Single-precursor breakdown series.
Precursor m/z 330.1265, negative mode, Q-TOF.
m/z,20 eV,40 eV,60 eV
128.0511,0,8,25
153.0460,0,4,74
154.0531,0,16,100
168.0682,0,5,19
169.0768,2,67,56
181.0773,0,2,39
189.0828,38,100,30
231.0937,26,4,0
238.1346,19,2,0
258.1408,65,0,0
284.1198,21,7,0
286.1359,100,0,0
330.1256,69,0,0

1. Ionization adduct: [M-H]-
2. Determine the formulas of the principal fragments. 286.1359 C16H17FN3O-; 284.1198 C16H15FN3O-; 258.1408 C15H17FN3-; 238.1346 C15H16N3-; 231.0937 C13H12FN2O-; 189.0828 C11H10FN2-; 181.0773 C12H9N2-; 169.0768 C11H9N2-
3. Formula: C17H18FN3O3
4. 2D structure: n1c(C)cc(C)n1-c1ccc(C(=O)N(CC(=O)O)C2CC2)cc1F
5. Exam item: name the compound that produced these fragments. 2-{N-cyclopropyl-1-[4-(3,5-dimethyl-1H-pyrazol-1-yl)-3-fluorophenyl]formamido}acetic acid
